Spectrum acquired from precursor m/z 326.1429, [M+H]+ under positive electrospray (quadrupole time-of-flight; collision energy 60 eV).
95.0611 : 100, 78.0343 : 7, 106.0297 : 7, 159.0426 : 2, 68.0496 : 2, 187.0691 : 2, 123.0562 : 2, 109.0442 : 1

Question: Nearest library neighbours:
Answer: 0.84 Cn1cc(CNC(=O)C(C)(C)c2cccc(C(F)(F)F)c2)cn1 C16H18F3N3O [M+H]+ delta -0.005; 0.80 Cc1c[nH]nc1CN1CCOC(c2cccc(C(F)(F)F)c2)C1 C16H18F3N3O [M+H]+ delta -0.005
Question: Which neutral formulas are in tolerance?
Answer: C14H17F2N5O2 (+1.8 ppm), C8H19F4N5O4 (-5.2 ppm), C13H21F2NO6 (+5.9 ppm), C13H25Cl2N3O2 (+10.0 ppm); 37 CHNOPSFCl formulas within 10 ppm
Question: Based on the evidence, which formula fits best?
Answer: C14H17F2N5O2
Question: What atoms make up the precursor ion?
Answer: C14H18F2N5O2+
Question: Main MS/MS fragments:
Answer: 78.0343 C5H4N+
Question: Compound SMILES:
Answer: CN(Cc1cnn(C)c1)C(=O)Nc1cccc(OCC(F)F)n1
Question: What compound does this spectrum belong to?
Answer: 1-[6-(2,2-difluoroethoxy)pyridin-2-yl]-3-methyl-3-[(1-methyl-1H-pyrazol-4-yl)methyl]urea
